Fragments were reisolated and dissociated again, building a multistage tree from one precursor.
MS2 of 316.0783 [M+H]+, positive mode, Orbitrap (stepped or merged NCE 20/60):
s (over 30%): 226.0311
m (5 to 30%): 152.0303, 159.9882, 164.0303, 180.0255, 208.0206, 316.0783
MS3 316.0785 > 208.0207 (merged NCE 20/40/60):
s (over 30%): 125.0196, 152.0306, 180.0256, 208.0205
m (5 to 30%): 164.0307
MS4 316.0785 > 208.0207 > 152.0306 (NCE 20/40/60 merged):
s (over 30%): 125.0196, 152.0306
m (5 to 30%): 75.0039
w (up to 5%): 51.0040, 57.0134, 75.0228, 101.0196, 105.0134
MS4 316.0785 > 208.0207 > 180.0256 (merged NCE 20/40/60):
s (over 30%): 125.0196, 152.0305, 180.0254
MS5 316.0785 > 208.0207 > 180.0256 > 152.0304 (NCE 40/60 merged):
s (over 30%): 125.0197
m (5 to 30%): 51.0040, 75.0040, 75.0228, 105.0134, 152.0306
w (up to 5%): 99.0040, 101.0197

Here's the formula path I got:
C17H12F2NO3+ -(C7H8O)-> C10H4F2NO2+ -(C2O2)-> C8H4F2N+
C17H12F2NO3+ -(C7H8O)-> C10H4F2NO2+ -(CO)-> C9H4F2NO+ -(CO)-> C8H4F2N+
{"formula": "C17H11F2NO3", "smiles": "COc1ccc(C(=O)c2c[nH]c3cc(F)c(F)cc3c2=O)cc1"}
